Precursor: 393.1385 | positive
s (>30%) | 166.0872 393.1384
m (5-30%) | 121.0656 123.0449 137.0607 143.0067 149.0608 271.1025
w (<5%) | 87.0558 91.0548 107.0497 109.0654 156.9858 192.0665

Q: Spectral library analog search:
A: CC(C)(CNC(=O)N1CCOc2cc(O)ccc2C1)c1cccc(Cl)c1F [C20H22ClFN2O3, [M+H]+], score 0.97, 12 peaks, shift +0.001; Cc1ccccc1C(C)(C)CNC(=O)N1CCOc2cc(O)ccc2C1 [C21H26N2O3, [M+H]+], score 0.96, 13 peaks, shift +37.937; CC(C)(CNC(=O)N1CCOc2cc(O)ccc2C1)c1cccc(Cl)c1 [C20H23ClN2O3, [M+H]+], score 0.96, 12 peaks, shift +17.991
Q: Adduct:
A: [M+H]+
Q: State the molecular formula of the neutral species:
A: C20H22ClFN2O3
Q: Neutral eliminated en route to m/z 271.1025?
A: C7H6O2
Q: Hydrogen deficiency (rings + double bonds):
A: 10
Q: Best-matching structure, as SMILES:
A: CC(C)(CNC(=O)N1CCOc2cc(O)ccc2C1)c1ccc(F)cc1Cl
Q: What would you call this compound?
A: N-[2-(2-chloro-4-fluorophenyl)-2-methylpropyl]-8-hydroxy-2,3,4,5-tetrahydro-1,4-benzoxazepine-4-carboxamide
Q: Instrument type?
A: Bruker timsTOF Pro 2
Q: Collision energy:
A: stepped 20/40/60 eV
Q: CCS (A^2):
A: 180.0
